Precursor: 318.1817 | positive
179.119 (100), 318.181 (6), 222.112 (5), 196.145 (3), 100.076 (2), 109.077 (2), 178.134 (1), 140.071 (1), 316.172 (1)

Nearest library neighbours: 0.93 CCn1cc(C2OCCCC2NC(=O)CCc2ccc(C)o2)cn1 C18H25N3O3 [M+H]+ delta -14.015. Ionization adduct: [M+H]+. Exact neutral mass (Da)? 317.1739. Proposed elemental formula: C17H23N3O3. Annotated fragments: 222.112 C12H16NO3+; 196.145 C10H18N3O+; 179.119 C10H15N2O+. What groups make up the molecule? amide, furan, pyrazole. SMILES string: CCn1cc(C2OCCCC2NC(=O)CCc2ccco2)cn1. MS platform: Bruker timsTOF Pro 2. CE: 20 eV. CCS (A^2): 168.3.
